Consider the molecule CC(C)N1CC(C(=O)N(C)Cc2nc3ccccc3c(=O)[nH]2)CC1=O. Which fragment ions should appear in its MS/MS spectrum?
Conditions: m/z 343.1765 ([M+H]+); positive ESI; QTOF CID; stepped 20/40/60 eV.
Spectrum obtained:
72.0812:8 84.0447:14 120.0452:3 129.0456:7 130.0296:5 132.0453:5 147.0561:86 159.0562:7 190.0980:100 203.0126:3 226.0978:11 244.1084:8 272.1030:42 301.1302:5 326.1491:5 343.1768:99
CCS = 175.8
